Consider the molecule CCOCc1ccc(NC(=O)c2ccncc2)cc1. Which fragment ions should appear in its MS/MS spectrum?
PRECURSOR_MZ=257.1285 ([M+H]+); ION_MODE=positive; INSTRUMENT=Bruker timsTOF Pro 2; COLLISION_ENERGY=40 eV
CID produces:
77.039 5 C6H5+
78.034 70 C5H4N+
79.042 74 C5H5N+
96.045 11
105.045 6 C6H5N2+
106.029 100 C6H4NO+
106.065 13 C7H8N+
107.049 36 C7H7O+
166.065 2
167.072 2
182.085 3 C12H10N2+
183.092 3 C12H11N2+
184.100 3 C12H12N2+
199.087 3 C12H11N2O+
211.088 5 C13H11N2O+
